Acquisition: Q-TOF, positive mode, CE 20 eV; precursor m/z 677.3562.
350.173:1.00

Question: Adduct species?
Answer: [2M+Na]+
Question: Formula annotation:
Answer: C20H25NO3
